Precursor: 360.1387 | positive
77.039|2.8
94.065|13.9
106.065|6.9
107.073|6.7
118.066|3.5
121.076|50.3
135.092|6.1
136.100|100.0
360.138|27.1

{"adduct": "[M+H]+", "neutral_mass": "359.1304", "formula": "C18H21N3O3S", "fragments": "136.100 C8H12N2+, 121.076 C7H9N2+, 107.073 C7H9N+, 106.065 C7H8N+, 94.065 C6H8N+", "smiles": "CN(C)c1ccccc1NS(=O)(=O)c1ccc2c(c1)C(C)(C)C(=O)N2", "instrument": "Bruker timsTOF Pro 2", "collision_energy": "stepped 20/40/60 eV", "ccs": "185.4"}
